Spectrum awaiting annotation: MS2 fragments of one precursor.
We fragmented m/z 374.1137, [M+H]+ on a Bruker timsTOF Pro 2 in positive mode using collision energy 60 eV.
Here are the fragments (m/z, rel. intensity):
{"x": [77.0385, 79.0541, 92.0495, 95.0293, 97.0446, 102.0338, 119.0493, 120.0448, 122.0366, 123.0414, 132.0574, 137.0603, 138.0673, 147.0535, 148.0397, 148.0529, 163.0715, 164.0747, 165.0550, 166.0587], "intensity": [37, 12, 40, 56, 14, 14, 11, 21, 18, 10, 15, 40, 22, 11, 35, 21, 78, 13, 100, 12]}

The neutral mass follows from [M+H]+ as 374.1137 - 1.0073 = 373.1064 Da.
Taking C18H16FN3O5 from the 116 candidates at 10 ppm (-2.6 ppm error, RDBE 12).
Fragment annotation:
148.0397 C8H6NO2+, loss of C10H11FN2O3
147.0535 C8H7N2O+, loss of C10H10FNO4
120.0448 C7H6NO+, loss of C11H11FN2O4
119.0493 C8H7O+, loss of C10H10FN3O4
102.0338 C7H4N+, loss of C11H13FN2O5
97.0446 C6H6F+, loss of C12H11N3O5
95.0293 C6H4F+, loss of C12H13N3O5
79.0541 C6H7+, loss of C12H10FN3O5
77.0385 C6H5+, loss of C12H12FN3O5; phenyl
Fragment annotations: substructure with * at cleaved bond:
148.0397 *NC(=O)COc1ccc(*)cc1
97.0446 *c1ccc(F)cc1
95.0293 *c1ccc(F)cc1
79.0541 *c1ccc(*)cc1
Hit: N-[4-(3,4-dimethoxyphenyl)-1,2,5-oxadiazol-3-yl]-2-(4-fluorophenoxy)acetamide, C18H16FN3O5, COc1ccc(-c2nonc2NC(=O)COc2ccc(F)cc2)cc1OC
